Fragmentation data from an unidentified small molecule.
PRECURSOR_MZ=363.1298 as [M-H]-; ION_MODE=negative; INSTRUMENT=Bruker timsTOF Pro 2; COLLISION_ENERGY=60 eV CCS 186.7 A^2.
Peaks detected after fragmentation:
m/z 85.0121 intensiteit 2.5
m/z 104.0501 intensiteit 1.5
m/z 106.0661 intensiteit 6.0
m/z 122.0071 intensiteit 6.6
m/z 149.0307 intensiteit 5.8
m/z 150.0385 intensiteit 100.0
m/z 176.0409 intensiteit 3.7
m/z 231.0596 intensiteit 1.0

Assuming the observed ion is [M-H]-, M is 363.1298 + 1.0073 = 364.1371 Da.
formula_candidates=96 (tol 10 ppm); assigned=C17H21FN4O2S; error=+0.4 ppm; rdbe=9
Subformula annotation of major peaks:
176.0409 C9H8N2S-, loss of C8H12FN2O2
150.0385 C8H8NS-, loss of C9H12FN3O2
122.0071 C6H4NS-, loss of C11H16FN3O2
Pieces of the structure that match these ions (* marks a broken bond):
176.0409 *Nc1sc2c(c1C#N)CCCC2
150.0385 *Nc1sc2c(c1*)CCCC2
Verdict: N#Cc1c(NC(=O)CCN2CC(F)CC2C(N)=O)sc2c1CCCC2 (formula C17H21FN4O2S).
